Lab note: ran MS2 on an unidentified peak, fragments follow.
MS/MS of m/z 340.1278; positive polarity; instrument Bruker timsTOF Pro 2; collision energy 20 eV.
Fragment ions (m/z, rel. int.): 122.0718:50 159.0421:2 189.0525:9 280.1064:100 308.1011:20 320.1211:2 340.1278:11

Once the [M+H]+ adduct is accounted for, M = 340.1278 - 1.0073 = 339.1205 Da.
62 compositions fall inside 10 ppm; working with C16H16F3N3O2 (+3.1 ppm; RDBE 9).
Given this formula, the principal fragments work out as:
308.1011 C15H13F3N3O+, loss of methanol (CH4O)
280.1064 C14H13F3N3+, loss of C2H4O2
189.0525 C9H8F3O+, loss of C7H9N3O
122.0718 C6H8N3+, loss of C10H9F3O2
Q: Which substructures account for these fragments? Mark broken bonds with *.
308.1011 *C(C(=O)N1CCc2cn[nH]c2C1)c1ccccc1C(F)(F)F
189.0525 *C(OC)c1ccccc1C(F)(F)F
122.0718 *N1CCc2cn[nH]c2C1
Result: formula C16H16F3N3O2, SMILES COC(C(=O)N1CCc2cn[nH]c2C1)c1ccccc1C(F)(F)F
